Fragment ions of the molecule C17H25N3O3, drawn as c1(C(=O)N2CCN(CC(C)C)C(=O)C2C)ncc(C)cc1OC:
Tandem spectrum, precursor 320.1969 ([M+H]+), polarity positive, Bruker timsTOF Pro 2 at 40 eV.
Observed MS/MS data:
65.039 22 C5H5+
92.050 999 C6H6N+
122.060 206 C7H8NO+
149.071 32 C8H9N2O+
150.056 121 C8H8NO2+
193.098 54 C10H13N2O2+
